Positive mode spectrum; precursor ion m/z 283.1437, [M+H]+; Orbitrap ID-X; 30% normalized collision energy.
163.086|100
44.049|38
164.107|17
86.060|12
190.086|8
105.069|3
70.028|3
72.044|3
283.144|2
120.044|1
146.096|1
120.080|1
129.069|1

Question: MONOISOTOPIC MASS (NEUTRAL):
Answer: 282.1368
Question: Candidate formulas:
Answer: C14H22ClF3 (+0.7 ppm), C17H18N2O2 (-1.4 ppm), C8H20FN6O2P (-1.8 ppm), C10H18N8S (-3.9 ppm), C10H15FN8O (+4.0 ppm); 12 CHNOPSFCl formulas within 5 ppm
Question: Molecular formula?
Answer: C17H18N2O2
Question: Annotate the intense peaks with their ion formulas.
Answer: 164.107 C10H14NO+, 163.086 C9H11N2O+, 44.049 C2H6N+
Question: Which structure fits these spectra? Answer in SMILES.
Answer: c1cccc(NC(=O)N2CCOCC2c2ccccc2)c1
